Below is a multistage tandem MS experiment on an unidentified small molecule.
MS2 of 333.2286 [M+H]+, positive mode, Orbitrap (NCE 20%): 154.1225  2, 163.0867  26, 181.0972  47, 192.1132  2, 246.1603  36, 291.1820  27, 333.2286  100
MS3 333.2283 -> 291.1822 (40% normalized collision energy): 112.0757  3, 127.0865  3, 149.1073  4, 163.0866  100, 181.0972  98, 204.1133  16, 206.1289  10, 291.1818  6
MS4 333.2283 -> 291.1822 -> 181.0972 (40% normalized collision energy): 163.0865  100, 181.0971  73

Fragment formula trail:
C18H29N4O2+ -(C3H6)-> C15H23N4O2+ -(C6H10N2)-> C9H13N2O2+
What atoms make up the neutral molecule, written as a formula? C18H28N4O2
Deduced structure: CC1CN(C(=O)c2nn(C)c3c2CCCC3)CC1N1CCOCC1
